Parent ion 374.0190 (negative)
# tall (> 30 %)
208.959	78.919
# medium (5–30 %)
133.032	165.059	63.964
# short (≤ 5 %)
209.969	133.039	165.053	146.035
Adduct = [M-H]-
Formula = C13H18BrN3O3S
Smiles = n1cc2[nH]ccc2c(Br)c1NS(=O)(=O)CC(OC)C(C)C
Instrument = Bruker timsTOF Pro 2
Collision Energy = 40 eV
Ccs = 172.2
